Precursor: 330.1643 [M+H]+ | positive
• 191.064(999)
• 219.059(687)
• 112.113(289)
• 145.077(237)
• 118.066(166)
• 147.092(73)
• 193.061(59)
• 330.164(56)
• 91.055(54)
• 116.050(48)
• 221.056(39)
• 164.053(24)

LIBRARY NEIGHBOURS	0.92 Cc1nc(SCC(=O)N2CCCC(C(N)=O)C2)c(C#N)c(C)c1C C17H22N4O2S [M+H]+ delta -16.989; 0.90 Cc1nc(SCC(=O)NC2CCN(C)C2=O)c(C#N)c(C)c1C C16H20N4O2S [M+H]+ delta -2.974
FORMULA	C18H23N3OS
SMILES	CCN(C(=O)CSc1nc(C)c(C)c(C)c1C#N)C1=CCCC1
INSTRUMENT	Bruker timsTOF Pro 2
COLLISION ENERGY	stepped 20/40/60 eV
CCS	182.9
